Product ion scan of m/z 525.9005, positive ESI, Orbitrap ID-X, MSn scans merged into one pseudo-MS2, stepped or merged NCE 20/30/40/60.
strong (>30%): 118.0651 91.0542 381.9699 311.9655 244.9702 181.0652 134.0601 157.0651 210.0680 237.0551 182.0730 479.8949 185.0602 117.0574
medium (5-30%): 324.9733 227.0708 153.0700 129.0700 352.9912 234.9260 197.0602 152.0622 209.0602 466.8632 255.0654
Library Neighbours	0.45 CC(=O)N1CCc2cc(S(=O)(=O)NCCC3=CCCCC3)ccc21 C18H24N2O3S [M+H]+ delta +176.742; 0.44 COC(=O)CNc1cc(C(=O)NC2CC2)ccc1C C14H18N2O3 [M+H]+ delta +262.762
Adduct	[M+H]+
Formula	C15H13I2NO4
Diagnostic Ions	91.0542 = benzyl/tropylium
Class	Carboxylic acids and derivatives / Amino acids, peptides, and analogues
Smiles	NC(Cc1ccc(Oc2ccc(O)c(I)c2)c(I)c1)C(=O)O
Name	3,3'-Diiodo-L-thyronine
Reported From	Homo sapiens
